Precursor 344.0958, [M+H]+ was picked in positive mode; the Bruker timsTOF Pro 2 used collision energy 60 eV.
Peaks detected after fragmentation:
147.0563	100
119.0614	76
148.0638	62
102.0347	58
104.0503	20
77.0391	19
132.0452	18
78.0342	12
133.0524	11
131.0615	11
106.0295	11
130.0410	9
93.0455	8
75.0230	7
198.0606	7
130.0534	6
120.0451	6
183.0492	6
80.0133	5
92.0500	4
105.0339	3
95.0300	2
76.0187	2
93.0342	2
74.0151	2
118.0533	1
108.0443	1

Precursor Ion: C16H12F2N5O2+
Formula: C16H11F2N5O2
Rdbe: 13
Groups: nitrile; benzene ring
Smiles: N#Cc1ccccc1OCc1nnnn1-c1ccc(OC(F)F)cc1
